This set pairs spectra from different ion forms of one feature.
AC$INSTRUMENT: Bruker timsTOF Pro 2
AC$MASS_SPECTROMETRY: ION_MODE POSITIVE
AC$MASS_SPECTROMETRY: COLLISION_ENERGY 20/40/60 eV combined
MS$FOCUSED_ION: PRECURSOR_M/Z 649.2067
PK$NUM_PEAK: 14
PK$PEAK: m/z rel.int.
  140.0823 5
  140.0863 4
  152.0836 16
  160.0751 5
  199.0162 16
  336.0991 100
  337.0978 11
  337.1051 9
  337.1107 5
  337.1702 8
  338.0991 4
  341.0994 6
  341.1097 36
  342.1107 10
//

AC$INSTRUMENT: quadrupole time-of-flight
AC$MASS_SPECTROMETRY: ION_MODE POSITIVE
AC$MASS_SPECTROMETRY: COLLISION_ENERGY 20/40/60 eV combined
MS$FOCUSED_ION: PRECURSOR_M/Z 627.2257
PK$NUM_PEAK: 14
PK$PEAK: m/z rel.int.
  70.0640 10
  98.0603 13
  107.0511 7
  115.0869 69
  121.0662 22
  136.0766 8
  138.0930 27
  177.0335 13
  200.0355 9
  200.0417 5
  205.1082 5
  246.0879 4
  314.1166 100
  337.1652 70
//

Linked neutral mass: 313.1087 from 649.2067 as [2M+Na]+; 313.1092 from 627.2257 as [2M+H]+
Q: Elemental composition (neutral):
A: C13H19N3O4S
Q: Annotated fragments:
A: from the [2M+Na]+ precursor, 336.0991 C13H19N3NaO4S+, 152.0836 C4H14N3OS+
Q: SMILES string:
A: O=C1CCC(CNS(=O)(=O)N2CCCC2c2ccco2)N1
